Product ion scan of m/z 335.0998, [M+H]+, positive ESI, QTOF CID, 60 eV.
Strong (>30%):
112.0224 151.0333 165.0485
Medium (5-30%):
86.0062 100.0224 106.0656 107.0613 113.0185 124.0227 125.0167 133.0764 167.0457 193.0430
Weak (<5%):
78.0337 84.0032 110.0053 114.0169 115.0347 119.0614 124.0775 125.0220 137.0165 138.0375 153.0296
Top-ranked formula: C15H18N4OS2
What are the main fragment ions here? 193.0430 C9H9N2OS+; 165.0485 C8H9N2S+; 151.0333 C7H7N2S+; 112.0224 C5H6NS+; 100.0224 C4H6NS+
Putative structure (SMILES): Cc1cn2c(CCC(=O)N(C)CCc3nccs3)csc2n1
